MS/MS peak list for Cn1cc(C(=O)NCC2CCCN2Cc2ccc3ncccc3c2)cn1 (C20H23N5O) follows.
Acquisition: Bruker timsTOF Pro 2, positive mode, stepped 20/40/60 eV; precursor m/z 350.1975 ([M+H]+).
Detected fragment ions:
[142.066,100] = C10H8N+; [350.198,52] = C20H24N5O+; [141.058,10] = C10H7N+; [109.040,9] = C5H5N2O+; [115.055,8]; [225.138,4] = C15H17N2+; [116.051,4]; [207.125,3] = C10H15N4O+; [144.081,2] = C10H10N+
